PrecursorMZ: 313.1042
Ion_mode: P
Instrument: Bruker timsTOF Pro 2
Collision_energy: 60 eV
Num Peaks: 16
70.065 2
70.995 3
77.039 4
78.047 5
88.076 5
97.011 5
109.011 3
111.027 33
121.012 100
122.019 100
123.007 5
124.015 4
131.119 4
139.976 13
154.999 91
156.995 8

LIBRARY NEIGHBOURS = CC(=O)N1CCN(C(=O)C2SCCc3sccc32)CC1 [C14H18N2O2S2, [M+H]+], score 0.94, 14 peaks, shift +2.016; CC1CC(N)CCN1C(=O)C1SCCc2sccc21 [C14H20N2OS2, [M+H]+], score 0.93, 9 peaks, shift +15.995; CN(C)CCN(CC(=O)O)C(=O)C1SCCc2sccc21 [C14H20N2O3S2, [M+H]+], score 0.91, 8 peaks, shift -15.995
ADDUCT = [M+H]+
FORMULA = C14H20N2O2S2
FRAGMENTS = 154.999 C7H7S2+; 139.976 C6H4S2+; 122.019 C7H6S+; 121.012 C7H5S+; 111.027 C6H7S+
SMILES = O=C(C1SCCc2sccc21)N1CCN(CCO)CC1
